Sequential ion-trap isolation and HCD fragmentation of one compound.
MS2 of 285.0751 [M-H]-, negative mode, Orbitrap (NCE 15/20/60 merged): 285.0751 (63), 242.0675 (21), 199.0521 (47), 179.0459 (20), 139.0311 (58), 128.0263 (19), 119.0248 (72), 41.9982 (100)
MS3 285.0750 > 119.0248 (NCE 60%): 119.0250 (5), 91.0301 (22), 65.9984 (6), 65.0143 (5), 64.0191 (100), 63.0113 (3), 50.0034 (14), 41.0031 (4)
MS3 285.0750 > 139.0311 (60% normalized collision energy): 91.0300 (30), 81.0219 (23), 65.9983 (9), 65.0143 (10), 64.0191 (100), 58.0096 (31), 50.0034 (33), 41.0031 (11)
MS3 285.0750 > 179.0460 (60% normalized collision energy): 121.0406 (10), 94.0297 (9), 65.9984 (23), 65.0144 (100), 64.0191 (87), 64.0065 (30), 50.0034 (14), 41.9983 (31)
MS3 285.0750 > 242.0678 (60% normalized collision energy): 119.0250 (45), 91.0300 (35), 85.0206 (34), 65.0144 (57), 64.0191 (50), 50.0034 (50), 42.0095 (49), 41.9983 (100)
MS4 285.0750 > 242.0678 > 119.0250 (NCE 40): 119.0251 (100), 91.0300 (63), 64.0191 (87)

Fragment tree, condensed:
C9H10FN6O4- -(C3H6N4O3)-> C6H4FN2O-
C9H10FN6O4- -(CHNO)-> C8H9FN5O3-
formula	C9H11FN6O4
smiles	[N-]=[N+]=NC1C(CO)OC(n2cc(F)c(N)nc2=O)C1O
